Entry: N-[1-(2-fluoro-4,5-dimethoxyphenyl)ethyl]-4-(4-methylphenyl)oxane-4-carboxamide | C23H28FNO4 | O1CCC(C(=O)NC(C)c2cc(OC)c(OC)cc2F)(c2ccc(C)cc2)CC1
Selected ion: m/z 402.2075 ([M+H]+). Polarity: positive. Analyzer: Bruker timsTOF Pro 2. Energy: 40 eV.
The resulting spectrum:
152.064:3 168.059:12 175.113:7 183.083:100
Collision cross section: 195.0
